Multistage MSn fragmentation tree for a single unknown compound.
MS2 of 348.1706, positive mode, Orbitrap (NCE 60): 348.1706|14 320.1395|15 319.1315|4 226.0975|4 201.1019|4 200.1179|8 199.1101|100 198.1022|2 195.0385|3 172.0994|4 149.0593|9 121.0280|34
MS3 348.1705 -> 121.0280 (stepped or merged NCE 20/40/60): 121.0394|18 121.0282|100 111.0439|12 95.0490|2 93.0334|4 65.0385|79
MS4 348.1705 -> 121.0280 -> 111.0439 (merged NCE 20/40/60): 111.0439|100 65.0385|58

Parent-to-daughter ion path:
C21H22N3O2+ -(C14H17N3)-> C7H5O2+
Ion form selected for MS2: [M+H]+. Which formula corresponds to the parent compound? C21H21N3O2. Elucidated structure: CCOc1ccc(C(=O)Nc2cccc(-c3cnc4n3CCC4)c2)cc1.
